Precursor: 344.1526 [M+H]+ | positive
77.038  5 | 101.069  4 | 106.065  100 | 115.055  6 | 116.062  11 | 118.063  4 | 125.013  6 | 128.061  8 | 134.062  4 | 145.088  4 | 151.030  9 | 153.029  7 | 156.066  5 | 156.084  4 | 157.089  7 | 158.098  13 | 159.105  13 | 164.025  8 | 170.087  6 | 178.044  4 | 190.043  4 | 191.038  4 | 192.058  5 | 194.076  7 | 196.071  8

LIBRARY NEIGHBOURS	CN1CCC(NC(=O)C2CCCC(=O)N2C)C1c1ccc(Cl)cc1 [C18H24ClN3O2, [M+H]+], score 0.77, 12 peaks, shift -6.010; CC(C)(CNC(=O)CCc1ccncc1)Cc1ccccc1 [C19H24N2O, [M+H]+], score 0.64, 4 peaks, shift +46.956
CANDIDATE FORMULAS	C19H22ClN3O (+0.5 ppm), C14H27F2NO2S2 (+0.6 ppm), C17H18FN5O2 (+2.5 ppm), C17H27ClNO2P (-4.3 ppm), C12H27ClN3O4P (+7.4 ppm); 51 CHNOPSFCl formulas within 10 ppm
FORMULA	C19H22ClN3O
FRAGMENTS	159.105 C11H13N+, 158.098 C11H12N+, 157.089 C11H11N+, 156.066 C10H8N2+, 128.061 C10H8+, 116.062 C9H8+, 115.055 C9H7+, 106.065 C7H8N+
SMILES	CN1CCC(NC(=O)CCc2ccncc2)C1c1ccc(Cl)cc1
INSTRUMENT	Bruker timsTOF Pro 2
COLLISION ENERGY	60 eV
CCS	179.8
